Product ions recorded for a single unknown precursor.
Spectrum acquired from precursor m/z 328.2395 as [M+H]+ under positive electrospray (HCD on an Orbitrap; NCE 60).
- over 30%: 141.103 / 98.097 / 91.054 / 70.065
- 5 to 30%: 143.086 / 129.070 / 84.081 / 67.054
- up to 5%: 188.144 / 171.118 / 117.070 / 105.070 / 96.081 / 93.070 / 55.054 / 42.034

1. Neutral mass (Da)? 327.2311
2. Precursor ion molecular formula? C20H30N3O+
3. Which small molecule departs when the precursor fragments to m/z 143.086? C9H19N3O
4. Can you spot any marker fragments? 91.054 = benzyl/tropylium; 84.081 = tetrahydropyridinium (piperidine type); 70.065 = pyrrolinium (proline/pyrrolidine immonium)
5. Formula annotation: C20H29N3O
6. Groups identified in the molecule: tertiary amine, urea, benzene ring, piperidine, pyrrolidine
7. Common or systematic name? (1R,3R,5S)-N-(1-methylpiperidin-3-yl)-3-phenyl-8-azabicyclo[3.2.1]octane-8-carboxamide
8. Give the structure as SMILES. CN1CCCC(NC(=O)N2C3CCC2CC(c2ccccc2)C3)C1
